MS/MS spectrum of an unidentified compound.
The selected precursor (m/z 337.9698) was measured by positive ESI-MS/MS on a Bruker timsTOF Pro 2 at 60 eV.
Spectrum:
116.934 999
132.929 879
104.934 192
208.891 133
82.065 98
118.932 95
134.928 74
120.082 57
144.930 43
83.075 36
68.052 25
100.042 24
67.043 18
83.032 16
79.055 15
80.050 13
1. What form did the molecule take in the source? [M+H]+
2. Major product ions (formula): 208.891 C4H2BrO3S+; 144.930 C4H2BrO+; 116.934 C3H2Br+; 83.075 C5H9N+; 82.065 C5H8N+
3. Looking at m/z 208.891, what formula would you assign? C4H2BrO3S+
4. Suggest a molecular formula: C10H12BrNO5S
5. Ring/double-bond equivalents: 5
6. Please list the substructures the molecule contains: carboxylic acid; sulfonamide; piperidine; furan; aryl bromide
7. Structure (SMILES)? O=C(O)C1CCN(S(=O)(=O)c2ccc(Br)o2)CC1
